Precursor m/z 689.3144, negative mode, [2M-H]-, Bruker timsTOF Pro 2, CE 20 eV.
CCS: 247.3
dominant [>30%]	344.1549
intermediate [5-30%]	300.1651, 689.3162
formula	C16H27NO5S
precursor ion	C32H53N2O10S2-
smiles	C1CCCCC1S(=O)(=O)C1CCN(C(=O)C(C)(C)C(=O)O)CC1
